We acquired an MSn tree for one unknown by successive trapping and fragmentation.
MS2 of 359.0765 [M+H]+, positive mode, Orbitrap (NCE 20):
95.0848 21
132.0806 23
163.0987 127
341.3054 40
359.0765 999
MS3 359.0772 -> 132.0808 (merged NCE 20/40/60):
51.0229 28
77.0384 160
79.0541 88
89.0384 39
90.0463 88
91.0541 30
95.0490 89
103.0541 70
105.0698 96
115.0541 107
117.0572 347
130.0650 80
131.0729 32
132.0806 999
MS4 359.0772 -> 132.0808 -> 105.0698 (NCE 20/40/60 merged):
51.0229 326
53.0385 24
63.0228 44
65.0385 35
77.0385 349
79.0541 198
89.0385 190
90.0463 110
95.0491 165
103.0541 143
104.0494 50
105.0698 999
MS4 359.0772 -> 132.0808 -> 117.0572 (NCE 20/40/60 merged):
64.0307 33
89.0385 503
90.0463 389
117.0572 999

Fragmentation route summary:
C16H15ClF3N2O2+ -(C7H5ClF3NO2)-> C9H10N+ -(CHN)-> C8H9+
C16H15ClF3N2O2+ -(C7H5ClF3NO2)-> C9H10N+ -(CH3)-> C8H7N+
Formula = C16H14ClF3N2O2
Smiles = FC(F)(F)c1cnc(Oc2ccc(N3CCOCC3)cc2)c(Cl)c1
